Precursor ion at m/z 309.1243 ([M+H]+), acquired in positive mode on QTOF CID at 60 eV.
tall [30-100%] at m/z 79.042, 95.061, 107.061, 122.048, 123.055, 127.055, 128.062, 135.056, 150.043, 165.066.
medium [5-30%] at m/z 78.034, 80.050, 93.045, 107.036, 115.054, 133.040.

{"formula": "C18H16N2O3", "smiles": "COc1ncccc1NC(=O)COc1ccc2ccccc2c1"}
